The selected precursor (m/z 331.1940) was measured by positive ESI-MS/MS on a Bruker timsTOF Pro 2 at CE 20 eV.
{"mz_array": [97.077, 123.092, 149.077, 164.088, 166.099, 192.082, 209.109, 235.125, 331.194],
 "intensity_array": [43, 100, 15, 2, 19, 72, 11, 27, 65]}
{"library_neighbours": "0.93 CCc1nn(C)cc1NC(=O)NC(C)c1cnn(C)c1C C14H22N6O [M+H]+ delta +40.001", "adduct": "[M+H]+", "formula": "C18H23FN4O", "fragments": "235.125 C13H16FN2O+, 209.109 C11H14FN2O+, 192.082 C11H11FNO+, 166.099 C8H12N3O+, 149.077 C10H10F+, 97.077 C5H9N2+", "smiles": "Cc1nn(C)cc1C(C)NC(=O)N1CCCC1c1cccc(F)c1"}
